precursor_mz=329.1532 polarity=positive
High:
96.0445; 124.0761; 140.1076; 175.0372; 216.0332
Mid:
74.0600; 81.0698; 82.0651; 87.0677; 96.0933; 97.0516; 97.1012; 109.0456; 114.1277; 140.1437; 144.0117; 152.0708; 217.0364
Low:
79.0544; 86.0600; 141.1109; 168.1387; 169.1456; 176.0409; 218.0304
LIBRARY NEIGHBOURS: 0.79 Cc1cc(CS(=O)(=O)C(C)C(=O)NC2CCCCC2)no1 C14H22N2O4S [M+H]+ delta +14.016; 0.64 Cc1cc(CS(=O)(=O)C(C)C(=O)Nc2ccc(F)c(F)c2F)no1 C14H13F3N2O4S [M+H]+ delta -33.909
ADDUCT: [M+H]+
FORMULA: C15H24N2O4S
PRECURSOR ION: C15H25N2O4S+
FRAGMENTS: 216.0332 C8H10NO4S+; 140.1076 C8H14NO+; 96.0445 C5H6NO+
SMILES: Cc1cc(CS(=O)(=O)C(C)C(=O)NCC2CCCCC2)no1
INSTRUMENT: Bruker timsTOF Pro 2
COLLISION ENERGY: 40 eV
CCS: 178.2
